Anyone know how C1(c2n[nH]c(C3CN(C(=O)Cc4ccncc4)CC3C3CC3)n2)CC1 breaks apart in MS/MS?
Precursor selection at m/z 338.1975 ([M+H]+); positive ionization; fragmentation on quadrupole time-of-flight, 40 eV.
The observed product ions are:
[120.0449,100%] C7H6NO+
[190.1348,61%] C11H16N3+
[219.1614,49%] C12H19N4+
[188.1186,13%] C11H14N3+
[110.0718,10%] C5H8N3+
[148.0879,8%] C8H10N3+
[136.0876,7%] C7H10N3+
[202.1345,7%] C12H16N3+
[110.0969,6%] C7H12N+
[176.1189,6%] C10H14N3+
[92.0503,5%] C6H6N+
[174.1033,5%] C10H12N3+
Collision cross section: 194.7
